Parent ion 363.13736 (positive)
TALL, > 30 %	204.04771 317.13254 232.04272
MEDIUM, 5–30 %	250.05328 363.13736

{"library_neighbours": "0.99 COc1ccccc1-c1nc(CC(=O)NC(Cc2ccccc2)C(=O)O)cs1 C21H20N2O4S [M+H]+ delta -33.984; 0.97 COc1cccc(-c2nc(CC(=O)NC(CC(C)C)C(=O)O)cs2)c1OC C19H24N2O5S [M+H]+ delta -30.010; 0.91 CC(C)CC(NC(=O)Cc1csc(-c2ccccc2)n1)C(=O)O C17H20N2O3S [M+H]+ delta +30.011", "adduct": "[M+H]+", "neutral_mass": "362.1300", "formula": "C18H22N2O4S", "precursor_ion": "C18H23N2O4S+", "fragments": "317.13254 C17H21N2O2S+; 232.04272 C12H10NO2S+; 204.04771 C11H10NOS+", "rdbe": "9", "smiles": "CC(C)CC(NC(=O)Cc1csc(-c2ccccc2OC)n1)C(=O)O", "instrument": "Orbitrap ID-X", "collision_energy": "NCE 30"}
